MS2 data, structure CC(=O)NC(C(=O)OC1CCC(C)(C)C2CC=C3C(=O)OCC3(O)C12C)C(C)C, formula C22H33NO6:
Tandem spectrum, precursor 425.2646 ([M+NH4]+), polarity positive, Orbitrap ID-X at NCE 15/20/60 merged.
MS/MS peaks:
72.0804 [347][C4H10N+] 91.0539 [68][C7H7+] 105.0695 [46][C8H9+] 114.0912 [92][C6H12NO+] 117.0696 [74][C9H9+] 118.0860 [51][C5H12NO2+] 131.0488 [72][C9H7O+] 131.0853 [353][C10H11+] 133.0282 [332][C8H5O2+] 142.0863 [118][C7H12NO2+] 143.0852 [50][C11H11+] 145.1010 [124][C11H13+] 160.0969 [575][C7H14NO3+] 161.0596 [98][C10H9O2+] 187.1484 [83][C14H19+] 213.1278 [79][C15H17O+] 231.1382 [999][C15H19O2+] 249.1487 [108][C15H21O3+] 390.2280 [571][C22H32NO5+] 408.2387 [124][C22H34NO6+]
